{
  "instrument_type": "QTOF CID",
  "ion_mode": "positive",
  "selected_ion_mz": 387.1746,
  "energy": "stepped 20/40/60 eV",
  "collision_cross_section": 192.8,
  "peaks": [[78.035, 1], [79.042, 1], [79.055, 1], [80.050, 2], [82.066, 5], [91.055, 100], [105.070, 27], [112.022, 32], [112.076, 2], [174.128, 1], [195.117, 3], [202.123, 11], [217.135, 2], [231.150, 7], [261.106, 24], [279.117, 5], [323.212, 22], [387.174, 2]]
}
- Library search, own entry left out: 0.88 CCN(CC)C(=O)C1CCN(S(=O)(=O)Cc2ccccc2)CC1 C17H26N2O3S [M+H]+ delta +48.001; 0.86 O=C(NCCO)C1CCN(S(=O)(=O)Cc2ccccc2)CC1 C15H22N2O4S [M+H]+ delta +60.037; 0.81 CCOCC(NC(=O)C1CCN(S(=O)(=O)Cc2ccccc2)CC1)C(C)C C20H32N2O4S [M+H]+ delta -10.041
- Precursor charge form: [M+H]+
- Mass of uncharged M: 386.1664
- Formula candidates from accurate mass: C8H23ClF4N10O (-2.0 ppm), C21H26N2O3S (+2.4 ppm), C17H30F3O2PS (+4.4 ppm); 100 CHNOPSFCl formulas within 10 ppm
- Which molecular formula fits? C21H26N2O3S
- Exercise: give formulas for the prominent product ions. 261.106 C14H17N2OS+, 202.123 C13H16NO+, 112.022 C5H6NS+, 105.070 C8H9+, 91.055 C7H7+
- Functional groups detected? amide; sulfonamide; benzene ring; piperidine
- Molecular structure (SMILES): Cc1ccc(CNC(=O)C2CCN(S(=O)(=O)Cc3ccccc3)CC2)cc1
